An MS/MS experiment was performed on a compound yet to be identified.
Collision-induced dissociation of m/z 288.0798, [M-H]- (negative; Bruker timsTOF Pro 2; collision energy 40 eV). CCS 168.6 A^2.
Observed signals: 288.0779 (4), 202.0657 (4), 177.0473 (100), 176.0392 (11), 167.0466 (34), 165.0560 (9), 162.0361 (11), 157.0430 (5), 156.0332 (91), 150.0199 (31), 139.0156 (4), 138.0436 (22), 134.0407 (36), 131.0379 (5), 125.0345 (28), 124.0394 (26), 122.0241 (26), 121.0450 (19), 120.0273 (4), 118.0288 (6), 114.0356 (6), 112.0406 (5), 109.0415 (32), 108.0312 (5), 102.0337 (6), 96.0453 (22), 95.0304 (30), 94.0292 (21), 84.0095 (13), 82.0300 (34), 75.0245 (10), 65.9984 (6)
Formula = C14H12FN3O3
Groups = amide; lactam; benzene ring; aryl fluoride
Smiles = n1oc(NC(=O)C2CCC(=O)N2)cc1-c1ccccc1F
